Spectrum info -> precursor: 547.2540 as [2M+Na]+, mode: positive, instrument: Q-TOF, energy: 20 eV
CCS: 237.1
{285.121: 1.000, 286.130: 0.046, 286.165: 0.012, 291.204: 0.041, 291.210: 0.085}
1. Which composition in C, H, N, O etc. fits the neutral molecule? C14H18N2O3
2. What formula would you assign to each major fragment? 285.121 C14H18N2NaO3+
